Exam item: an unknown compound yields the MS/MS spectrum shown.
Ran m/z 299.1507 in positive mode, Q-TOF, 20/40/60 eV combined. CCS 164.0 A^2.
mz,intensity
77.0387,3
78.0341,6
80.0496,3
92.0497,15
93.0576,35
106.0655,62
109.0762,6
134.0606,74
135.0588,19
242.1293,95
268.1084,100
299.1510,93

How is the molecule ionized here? [M+H]+. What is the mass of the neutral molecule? 298.1430. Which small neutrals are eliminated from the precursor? CH5N (methylamine) to 268.1084. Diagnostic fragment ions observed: 77.0387 = phenyl. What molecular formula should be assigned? C16H18N4O2. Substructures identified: amide, urea, benzene ring, pyridine. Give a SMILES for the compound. CNC(=O)Nc1ccc(NC(=O)CCc2cccnc2)cc1.
